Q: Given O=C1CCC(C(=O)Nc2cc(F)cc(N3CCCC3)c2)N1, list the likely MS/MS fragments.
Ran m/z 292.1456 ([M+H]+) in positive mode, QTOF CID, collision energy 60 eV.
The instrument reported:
84.0456 (722, C4H6NO+), 110.0410 (338, C6H5FN+), 111.0493 (565, C6H6FN+), 139.0675 (985, C7H8FN2+), 151.0667 (194, C8H8FN2+), 164.0878 (233, C10H11FN+), 179.0985 (999, C10H12FN2+), 181.1144 (444, C10H14FN2+)
